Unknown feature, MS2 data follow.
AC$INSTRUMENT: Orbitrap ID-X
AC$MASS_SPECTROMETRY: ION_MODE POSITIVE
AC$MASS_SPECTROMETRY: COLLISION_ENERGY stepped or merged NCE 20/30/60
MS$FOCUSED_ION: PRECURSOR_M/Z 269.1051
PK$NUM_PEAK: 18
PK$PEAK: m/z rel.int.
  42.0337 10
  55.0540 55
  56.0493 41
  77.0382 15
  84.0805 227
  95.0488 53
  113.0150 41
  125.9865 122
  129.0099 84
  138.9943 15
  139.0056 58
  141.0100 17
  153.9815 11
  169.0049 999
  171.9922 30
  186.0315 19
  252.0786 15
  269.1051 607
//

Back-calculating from [M+H]+, 269.1051 - 1.0073 yields a neutral mass of 268.0978 Da.
Of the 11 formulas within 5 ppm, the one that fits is C13H17ClN2O2 (-0.1 ppm, RDBE 6).
Main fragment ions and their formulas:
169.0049 C8H6ClO2+, loss of C5H12N2
129.0099 C6H6ClO+, loss of C7H12N2O
125.9865 C6H3ClO+, loss of C7H15N2O
84.0805 C5H10N+, loss of C8H8ClNO2; tetrahydropyridinium (piperidine type)
55.0540 C4H7+, loss of C9H11ClN2O2
Fragmentation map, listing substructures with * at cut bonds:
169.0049 *C(=O)c1ccc(Cl)cc1OC
129.0099 *Oc1cc(Cl)ccc1*
125.9865 *Oc1cc(Cl)ccc1*
84.0805 *C1CCNCC1
Output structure COc1cc(Cl)ccc1C(=O)NC1CCNCC1, formula C13H17ClN2O2.
